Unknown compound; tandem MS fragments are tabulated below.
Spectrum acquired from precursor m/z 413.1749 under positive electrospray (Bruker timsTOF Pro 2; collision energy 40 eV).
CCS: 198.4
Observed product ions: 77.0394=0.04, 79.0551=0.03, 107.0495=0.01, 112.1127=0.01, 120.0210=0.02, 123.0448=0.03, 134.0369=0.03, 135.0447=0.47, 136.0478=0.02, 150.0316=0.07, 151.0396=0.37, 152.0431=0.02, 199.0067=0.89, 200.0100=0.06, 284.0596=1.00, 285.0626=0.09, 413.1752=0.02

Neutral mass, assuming [M+H]+: 413.1749 - 1.0073 = 412.1676 Da.
Accurate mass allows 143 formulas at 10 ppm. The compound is C19H28N2O6S (+2.0 ppm, 7 rings plus double bonds).
Main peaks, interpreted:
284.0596 C12H14NO5S+, loss of C7H15NO
199.0067 C8H7O4S+, loss of C11H22N2O2
135.0447 C8H7O2+, loss of C11H22N2O4S; methylenedioxybenzyl or methoxybenzoyl
77.0394 C6H5+, loss of C13H24N2O6S; phenyl
Explained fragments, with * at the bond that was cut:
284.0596 *C(=O)c1cc(S(=O)(=O)N2CCOCC2)ccc1OC
199.0067 *C(=O)c1cc(S(*)(=O)=O)ccc1OC
135.0447 *C(=O)c1cc(*)ccc1OC
Record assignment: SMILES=C1CCN(C(=O)c2cc(S(=O)(=O)N3CCOCC3)ccc2OC)CC(CC)O1; formula=C19H28N2O6S
